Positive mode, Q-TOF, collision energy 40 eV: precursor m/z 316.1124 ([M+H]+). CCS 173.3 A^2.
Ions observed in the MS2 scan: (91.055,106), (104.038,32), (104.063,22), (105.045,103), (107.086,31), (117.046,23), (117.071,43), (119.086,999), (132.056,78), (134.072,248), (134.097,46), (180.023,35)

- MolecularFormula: C16H17N3O2S
- Tentative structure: Cc1ccc(CS(=O)(=O)NCc2cncc(C#N)c2)cc1C
